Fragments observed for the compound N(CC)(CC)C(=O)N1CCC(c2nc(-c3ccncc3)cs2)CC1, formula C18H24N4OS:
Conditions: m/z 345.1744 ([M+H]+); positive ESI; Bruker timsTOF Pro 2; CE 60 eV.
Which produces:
<peaks>
72.0447 [18] C3H6NO+
100.0765 [4] C5H10NO+
104.0501 [36]
109.0112 [5] C6H5S+
135.0145 [5] C7H5NS+
136.0223 [50] C7H6NS+
163.0334 [7] C8H7N2S+
176.0402 [13] C9H8N2S+
189.0486 [100] C10H9N2S+
191.0455 [7]
201.0491 [9] C11H9N2S+
202.0560 [9] C11H10N2S+
203.0643 [95] C11H11N2S+
205.0616 [6]
215.0623 [9]
216.0683 [6]
229.0799 [10] C13H13N2S+
244.0902 [16] C13H14N3S+
246.1045 [12]
272.0852 [6] C14H14N3OS+
</peaks>
Collision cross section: 193.7
